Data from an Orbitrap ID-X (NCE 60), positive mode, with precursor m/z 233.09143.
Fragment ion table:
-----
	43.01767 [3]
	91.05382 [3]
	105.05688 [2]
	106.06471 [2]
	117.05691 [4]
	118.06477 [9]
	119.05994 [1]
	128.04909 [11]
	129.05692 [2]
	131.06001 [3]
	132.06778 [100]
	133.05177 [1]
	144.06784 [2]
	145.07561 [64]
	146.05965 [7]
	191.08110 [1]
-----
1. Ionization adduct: [M+H]+
2. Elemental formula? C12H12N2O3
3. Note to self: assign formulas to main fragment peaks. 146.05965 C9H8NO+, 145.07561 C9H9N2+, 132.06778 C8H8N2+, 131.06001 C8H7N2+, 128.04909 C9H6N+, 118.06477 C8H8N+, 117.05691 C8H7N+
4. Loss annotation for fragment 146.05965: C3H5NO2
5. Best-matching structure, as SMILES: OC(=O)Cn1ccc2c(NC(C)=O)cccc21
